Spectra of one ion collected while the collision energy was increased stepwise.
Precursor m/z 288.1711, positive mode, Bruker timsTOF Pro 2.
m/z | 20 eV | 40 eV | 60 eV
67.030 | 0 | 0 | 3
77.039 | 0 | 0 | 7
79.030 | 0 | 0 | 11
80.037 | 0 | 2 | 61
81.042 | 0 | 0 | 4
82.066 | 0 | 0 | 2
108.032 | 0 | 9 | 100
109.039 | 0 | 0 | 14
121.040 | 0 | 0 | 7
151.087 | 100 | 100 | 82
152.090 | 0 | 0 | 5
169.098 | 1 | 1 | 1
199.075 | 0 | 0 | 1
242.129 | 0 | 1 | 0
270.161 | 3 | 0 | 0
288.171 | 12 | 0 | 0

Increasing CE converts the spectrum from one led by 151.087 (C8H11N2O+) to one led by 108.032 (C5H4N2O+).
adduct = [M+H]+
fragments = 151.087 C8H11N2O+, 108.032 C5H4N2O+, 80.037 C4H4N2+, 79.030 C4H3N2+
formula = C16H21N3O2
smiles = CCOc1ccc(NC(=O)c2cc(CC(C)C)n[nH]2)cc1
name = N-(4-ethoxyphenyl)-3-(2-methylpropyl)-1H-pyrazole-5-carboxamide
